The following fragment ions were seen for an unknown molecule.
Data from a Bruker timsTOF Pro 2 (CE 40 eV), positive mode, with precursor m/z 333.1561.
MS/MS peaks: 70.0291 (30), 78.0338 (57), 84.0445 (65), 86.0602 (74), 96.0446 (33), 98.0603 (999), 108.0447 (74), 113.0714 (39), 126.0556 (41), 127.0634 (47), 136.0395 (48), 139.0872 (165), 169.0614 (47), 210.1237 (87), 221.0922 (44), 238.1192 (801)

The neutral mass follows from [M+H]+ as 333.1561 - 1.0073 = 332.1488 Da.
The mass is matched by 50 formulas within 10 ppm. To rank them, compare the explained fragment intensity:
C16H20N4O4 +1.1 ppm, 100%
C14H22F2N4OS +1.8 ppm, 100%
C11H21ClN8O2 +3.7 ppm, 100%
C10H21N8O3P +4.2 ppm, 100%
Fragment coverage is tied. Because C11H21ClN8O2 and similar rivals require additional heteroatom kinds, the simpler C16H20N4O4 is chosen (+1.1 ppm; RDBE 9).
Which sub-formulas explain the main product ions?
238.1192 C11H16N3O3+, loss of C5H5NO
210.1237 C10H16N3O2+, loss of C6H5NO2
139.0872 C7H11N2O+, loss of C9H10N2O3
136.0395 C7H6NO2+, loss of C9H15N3O2
108.0447 C6H6NO+, loss of C10H15N3O3
98.0603 C5H8NO+, loss of C11H13N3O3
86.0602 C4H8NO+, loss of C12H13N3O3
84.0445 C4H6NO+, loss of C12H15N3O3
78.0338 C5H4N+, loss of C11H17N3O4
For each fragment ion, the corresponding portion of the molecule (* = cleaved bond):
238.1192 *CC(=O)N1CCOC(c2nnc(C(C)C)o2)C1
139.0872 *CC(*)c1nnc(C(C)C)o1
136.0395 *C(=O)COc1cccnc1
108.0447 *COc1cccnc1
Conclusion: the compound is CC(C)c1nnc(C2CN(C(=O)COc3cccnc3)CCO2)o1, formula C16H20N4O4.
